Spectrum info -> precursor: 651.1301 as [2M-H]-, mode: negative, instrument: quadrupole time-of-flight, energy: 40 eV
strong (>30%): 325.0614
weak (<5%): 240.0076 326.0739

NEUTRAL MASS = 326.0685
FORMULA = C12H14N4O5S
GROUPS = alcohol, sulfonamide, pyridine, pyrimidine
SMILES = Cn1c(=O)[nH]c(=O)c2cc(S(=O)(=O)N3CC(C)(O)C3)cnc21
